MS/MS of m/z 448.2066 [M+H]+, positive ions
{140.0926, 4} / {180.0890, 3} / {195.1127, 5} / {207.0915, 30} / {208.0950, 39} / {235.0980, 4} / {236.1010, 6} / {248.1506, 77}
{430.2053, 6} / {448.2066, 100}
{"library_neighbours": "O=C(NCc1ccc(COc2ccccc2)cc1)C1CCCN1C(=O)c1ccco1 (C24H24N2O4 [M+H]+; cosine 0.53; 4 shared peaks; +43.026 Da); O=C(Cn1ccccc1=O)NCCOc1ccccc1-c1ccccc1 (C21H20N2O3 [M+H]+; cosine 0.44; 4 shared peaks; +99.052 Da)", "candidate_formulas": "C21H24F3N7O (-0.3 ppm), C16H30N7O6P (-0.4 ppm), C13H31F2N9O2S2 (-3.8 ppm), C22H35ClFNO3S (-3.8 ppm), C18H33N5O4S2 (+4.3 ppm); 76 CHNOPSFCl formulas within 5 ppm", "formula": "C21H24F3N7O", "smiles": "CNc1nc(C)nc(NC2CCCC(C(=O)NCc3ccc(C#N)cc3C(F)(F)F)C2)n1", "instrument": "Orbitrap ID-X", "collision_energy": "NCE 20%"}
